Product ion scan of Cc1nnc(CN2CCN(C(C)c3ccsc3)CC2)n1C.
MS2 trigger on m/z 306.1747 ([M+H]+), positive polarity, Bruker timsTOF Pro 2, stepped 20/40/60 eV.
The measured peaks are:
[70.0660, 3] [C4H8N+] [77.0399, 5] [99.0926, 65] [C5H11N2+] [111.0271, 71] [C6H7S+] [196.1565, 100] [C9H18N5+] [209.1119, 52] [C11H17N2S+] [306.1754, 23] [C15H24N5S+]
CCS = 168.5
